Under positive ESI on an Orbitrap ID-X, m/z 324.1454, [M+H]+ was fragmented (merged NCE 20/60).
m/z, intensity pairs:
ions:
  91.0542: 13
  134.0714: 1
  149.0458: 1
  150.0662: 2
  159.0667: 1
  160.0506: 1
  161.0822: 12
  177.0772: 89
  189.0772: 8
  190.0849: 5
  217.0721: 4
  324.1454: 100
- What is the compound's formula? C17H17N5O2
- Structure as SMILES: C1Cc2nc3ncn(CC(=O)NCc4ccccc4)c(=O)c3n2C1
